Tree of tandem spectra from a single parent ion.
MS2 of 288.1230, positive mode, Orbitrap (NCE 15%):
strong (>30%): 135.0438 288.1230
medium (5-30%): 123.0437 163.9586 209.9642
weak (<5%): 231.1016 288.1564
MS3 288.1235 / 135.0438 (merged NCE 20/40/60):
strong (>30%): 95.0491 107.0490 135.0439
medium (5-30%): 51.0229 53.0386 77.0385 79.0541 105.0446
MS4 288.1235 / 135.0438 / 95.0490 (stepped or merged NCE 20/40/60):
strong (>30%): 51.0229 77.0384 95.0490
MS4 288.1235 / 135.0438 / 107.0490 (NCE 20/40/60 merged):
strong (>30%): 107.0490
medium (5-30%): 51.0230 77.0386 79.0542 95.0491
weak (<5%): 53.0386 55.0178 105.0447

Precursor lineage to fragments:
C16H18NO4+, minus C8H11NO2 gives C8H7O2+, minus C2O gives C6H7O+
C16H18NO4+, minus C8H11NO2 gives C8H7O2+, minus CO gives C7H7O+
So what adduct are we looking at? [M+H]+
Molecular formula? C16H17NO4
Enter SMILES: Cc1cc(C(=O)N(C)Cc2ccc(C(=O)O)cc2)c(C)o1
